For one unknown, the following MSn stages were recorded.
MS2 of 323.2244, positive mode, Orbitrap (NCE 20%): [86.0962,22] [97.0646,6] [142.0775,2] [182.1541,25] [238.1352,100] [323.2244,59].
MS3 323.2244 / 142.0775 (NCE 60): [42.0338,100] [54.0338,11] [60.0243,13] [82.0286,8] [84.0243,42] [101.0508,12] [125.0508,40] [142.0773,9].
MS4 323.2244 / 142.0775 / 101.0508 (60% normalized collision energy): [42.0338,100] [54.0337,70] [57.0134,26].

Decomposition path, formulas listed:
C17H28FN4O+, minus C11H19NO gives C6H9FN3+, minus C2H3N gives C4H6FN2+
{"adduct": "[M+H]+", "formula": "C17H27FN4O", "smiles": "Cc1nc(C)c(F)c(NCC2(N3CCCCC3)CCOCC2)n1"}
